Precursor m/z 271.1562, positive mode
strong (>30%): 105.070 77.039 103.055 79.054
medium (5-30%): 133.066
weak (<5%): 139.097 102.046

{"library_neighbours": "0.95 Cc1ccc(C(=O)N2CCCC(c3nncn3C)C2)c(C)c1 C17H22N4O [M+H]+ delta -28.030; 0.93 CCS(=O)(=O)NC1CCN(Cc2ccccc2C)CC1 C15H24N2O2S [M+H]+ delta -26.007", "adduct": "[M+H]+", "candidate_formulas": "C7H20ClFN8 (+2.1 ppm), C15H18N4O (+3.2 ppm), C14H23ClN2O (-3.6 ppm), C8H15FN10 (+8.9 ppm), C12H24F2O2S (+8.9 ppm); 16 CHNOPSFCl formulas within 10 ppm", "formula": "C15H18N4O", "smiles": "Cc1ccc(C(=O)Nc2nnc3n2CCCC3)c(C)c1", "instrument": "Bruker timsTOF Pro 2", "collision_energy": "60 eV", "ccs": "167.1"}
